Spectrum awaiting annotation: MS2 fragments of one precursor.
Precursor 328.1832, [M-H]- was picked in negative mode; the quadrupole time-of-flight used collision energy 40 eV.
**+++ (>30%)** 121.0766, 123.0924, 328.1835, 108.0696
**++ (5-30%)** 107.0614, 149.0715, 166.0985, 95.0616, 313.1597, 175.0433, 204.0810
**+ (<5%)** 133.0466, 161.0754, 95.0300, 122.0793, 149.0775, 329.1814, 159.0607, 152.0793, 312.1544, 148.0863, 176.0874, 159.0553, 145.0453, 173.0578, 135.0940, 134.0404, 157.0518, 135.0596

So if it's [M-H]-, the molecule itself is 328.1832 + 1.0073 = 329.1905 Da.
Formula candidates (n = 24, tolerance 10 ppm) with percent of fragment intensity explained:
C19H24FN3O +0.4 ppm, 92%
C12H21F2N9 +5.1 ppm, 94%
C16H28FN3OS -9.8 ppm, 91%
Fragment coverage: C19H24FN3O equals C12H21F2N9. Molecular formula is C19H24FN3O (+0.4 ppm, RDBE 9).
Main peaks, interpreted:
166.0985 C8H12N3O-, loss of C11H11F
149.0715 C8H9N2O-, loss of C11H14FN
123.0924 C7H11N2-, loss of C12H12FNO
121.0766 C7H9N2-, loss of C12H14FNO
108.0696 C6H8N2-, loss of C13H15FNO
107.0614 C6H7N2-, loss of C13H16FNO
95.0616 C5H7N2-, loss of C14H16FNO
Record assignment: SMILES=Cc1n[nH]c(C)c1C(C)C(=O)NCC1(Cc2ccc(F)cc2)CC1; formula=C19H24FN3O
